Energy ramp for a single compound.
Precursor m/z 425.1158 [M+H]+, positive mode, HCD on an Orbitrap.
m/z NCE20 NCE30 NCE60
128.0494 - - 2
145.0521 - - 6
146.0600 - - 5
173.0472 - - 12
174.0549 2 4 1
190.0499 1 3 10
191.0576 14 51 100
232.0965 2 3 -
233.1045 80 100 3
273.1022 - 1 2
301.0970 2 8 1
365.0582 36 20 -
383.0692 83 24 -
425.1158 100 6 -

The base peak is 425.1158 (C22H21N2O5S+) when the collision energy is low and 191.0576 (C10H9NO3+) when it is high.
fragments: 383.0692 C19H15N2O5S+, 365.0582 C19H13N2O4S+, 233.1045 C13H15NO3+, 191.0576 C10H9NO3+, 190.0499 C10H8NO3+
formula: C22H20N2O5S
smiles: Cc1oc2ccc(NS(=O)(=O)c3cccc4cccnc34)cc2c1C(=O)OC(C)C
